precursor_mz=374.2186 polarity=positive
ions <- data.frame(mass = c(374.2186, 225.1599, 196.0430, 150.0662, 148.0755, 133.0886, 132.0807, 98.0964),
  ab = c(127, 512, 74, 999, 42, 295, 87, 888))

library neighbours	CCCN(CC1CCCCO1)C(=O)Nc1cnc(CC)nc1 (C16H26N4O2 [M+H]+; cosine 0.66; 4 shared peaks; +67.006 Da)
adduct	[M+H]+
candidate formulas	C19H27N5O3 (-0.2 ppm), C14H28ClN9O (+2.1 ppm), C13H33Cl2N7O (-2.8 ppm), C17H32N3O4P (-4.6 ppm); 22 CHNOPSFCl formulas within 5 ppm
formula	C19H27N5O3
precursor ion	C19H28N5O3+
fragments	225.1599 C12H21N2O2+, 150.0662 C7H8N3O+, 148.0755 C9H10NO+, 98.0964 C6H12N+
name	4-[({2-methylimidazo[1,2-b]pyridazin-6-yl}oxy)methyl]-N-[(oxolan-2-yl)methyl]piperidine-1-carboxamide
smiles	Cc1cn2nc(OCC3CCN(C(=O)NCC4CCCO4)CC3)ccc2n1
instrument	Orbitrap ID-X
collision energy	NCE 20%
